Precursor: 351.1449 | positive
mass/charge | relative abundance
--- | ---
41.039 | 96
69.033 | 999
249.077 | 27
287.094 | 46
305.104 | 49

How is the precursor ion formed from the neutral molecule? [M+H]+
Which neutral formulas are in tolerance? C19H18N4O3 (-0.8 ppm), C10H24ClFN4O6 (+2.2 ppm), C13H24Cl2N6O (-3.5 ppm); 37 CHNOPSFCl formulas within 5 ppm
Based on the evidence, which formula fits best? C19H18N4O3
Q: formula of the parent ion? C19H19N4O3+
Assign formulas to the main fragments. 305.104 C17H13N4O2+; 69.033 C4H5O+; 41.039 C3H5+
Name: JAK3-IN-6
Any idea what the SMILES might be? C=C(C)C(=O)Nc1cccc(-c2ncnc3[nH]cc(C(=O)OCC)c23)c1
Instrument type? Orbitrap ID-X
Collision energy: 30% (normalized)
